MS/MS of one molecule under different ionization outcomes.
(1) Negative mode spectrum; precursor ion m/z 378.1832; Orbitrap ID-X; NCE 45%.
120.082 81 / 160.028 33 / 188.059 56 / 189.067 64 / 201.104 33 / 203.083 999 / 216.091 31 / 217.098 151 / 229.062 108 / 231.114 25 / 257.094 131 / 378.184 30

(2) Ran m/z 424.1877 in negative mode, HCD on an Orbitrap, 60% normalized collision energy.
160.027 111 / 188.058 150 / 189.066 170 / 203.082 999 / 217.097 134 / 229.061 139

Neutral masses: 379.1905 from 378.1832 as [M-H]-, 379.1895 from 424.1877 as [M+HCOO]-.
Formula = C22H25N3O3
Fragments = from the [M+HCOO]- precursor, 189.066 C10H9N2O2-
Name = N-(4-ethylphenyl)-2-(2-isopropyl-6,7-dihydro-1H-[1,4]dioxino[2,3-f]benzimidazol-1-yl)acetamide
Smiles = CCc1ccc(NC(=O)Cn2c(C(C)C)nc3cc4c(cc32)OCCO4)cc1
